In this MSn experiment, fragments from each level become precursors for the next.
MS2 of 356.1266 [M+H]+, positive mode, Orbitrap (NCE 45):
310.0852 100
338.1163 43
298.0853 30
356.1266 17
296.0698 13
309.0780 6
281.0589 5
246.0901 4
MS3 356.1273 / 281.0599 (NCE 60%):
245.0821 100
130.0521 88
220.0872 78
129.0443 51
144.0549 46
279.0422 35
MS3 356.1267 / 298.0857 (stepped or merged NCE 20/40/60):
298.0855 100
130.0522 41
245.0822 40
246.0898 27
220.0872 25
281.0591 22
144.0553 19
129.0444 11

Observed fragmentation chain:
C18H19ClN5O+, minus C3H9NO gives C15H10ClN4+
C18H19ClN5O+, minus C3H6O gives C15H13ClN5+
FORMULA	C18H18ClN5O
SMILES	OCCCNc1cc(-c2ccnc(Nc3cccc(Cl)c3)n2)ccn1
